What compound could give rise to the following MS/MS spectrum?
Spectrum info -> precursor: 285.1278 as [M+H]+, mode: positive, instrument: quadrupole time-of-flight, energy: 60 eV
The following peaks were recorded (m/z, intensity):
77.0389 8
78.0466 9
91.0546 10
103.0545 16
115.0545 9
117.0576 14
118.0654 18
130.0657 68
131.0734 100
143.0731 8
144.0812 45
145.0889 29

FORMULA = C13H20N2O3S
SMILES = COCCN1CCc2ccc(S(=O)(=O)N(C)C)cc21
